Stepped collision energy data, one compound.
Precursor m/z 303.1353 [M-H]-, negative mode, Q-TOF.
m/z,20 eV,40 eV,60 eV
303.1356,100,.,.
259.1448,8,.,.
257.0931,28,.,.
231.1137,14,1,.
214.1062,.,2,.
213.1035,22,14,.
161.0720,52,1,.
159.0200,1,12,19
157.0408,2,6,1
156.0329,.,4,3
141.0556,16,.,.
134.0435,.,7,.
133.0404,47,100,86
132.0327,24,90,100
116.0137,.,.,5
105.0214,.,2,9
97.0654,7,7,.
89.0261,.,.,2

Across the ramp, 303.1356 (C16H19N2O4-) is the base peak at the low end and 132.0327 (C7H4N2O-) at the high end.
Fragment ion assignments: 257.0931 C14H13N2O3-, 231.1137 C13H15N2O2-, 213.1035 C13H13N2O-, 161.0720 C9H9N2O-, 159.0200 C8H3N2O2-, 141.0556 C7H9O3-, 133.0404 C7H5N2O-, 132.0327 C7H4N2O-. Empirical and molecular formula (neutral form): C16H20N2O4. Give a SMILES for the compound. O=C(CC(C)(C)CC(=O)O)Nc1cc(C#N)ccc1OCC.
